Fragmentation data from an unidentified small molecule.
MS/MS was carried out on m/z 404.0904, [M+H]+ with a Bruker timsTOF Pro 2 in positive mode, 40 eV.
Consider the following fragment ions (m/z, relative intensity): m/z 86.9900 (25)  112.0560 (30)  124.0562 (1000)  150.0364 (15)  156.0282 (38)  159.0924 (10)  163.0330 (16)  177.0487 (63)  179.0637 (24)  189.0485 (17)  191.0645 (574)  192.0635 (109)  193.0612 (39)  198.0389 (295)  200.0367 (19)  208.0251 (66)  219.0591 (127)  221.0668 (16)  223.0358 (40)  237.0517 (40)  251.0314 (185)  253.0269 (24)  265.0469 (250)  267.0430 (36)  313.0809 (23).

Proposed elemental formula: C19H18FN3O2S2
Output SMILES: O=C(CSCc1nc2sc3c(c2c(=O)[nH]1)CCCC3)Nc1ccc(F)cc1
